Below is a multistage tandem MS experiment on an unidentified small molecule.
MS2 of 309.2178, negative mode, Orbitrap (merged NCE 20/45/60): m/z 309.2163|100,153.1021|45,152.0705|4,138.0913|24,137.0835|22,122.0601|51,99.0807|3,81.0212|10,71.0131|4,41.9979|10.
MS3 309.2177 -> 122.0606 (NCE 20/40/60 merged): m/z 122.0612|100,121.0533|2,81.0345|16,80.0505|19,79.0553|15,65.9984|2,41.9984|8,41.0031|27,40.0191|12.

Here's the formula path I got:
C17H29N2O3- -(C10H21NO2)-> C7H8NO-
1. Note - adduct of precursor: [M-H]-
2. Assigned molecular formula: C17H30N2O3
3. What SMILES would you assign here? CCCCCC(O)CCC(=O)NNC1=CC(=O)CC(C)(C)C1
4. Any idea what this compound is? N'-(5,5-dimethyl-3-oxocyclohex-1-en-1-yl)-4-hydroxynonanehydrazide
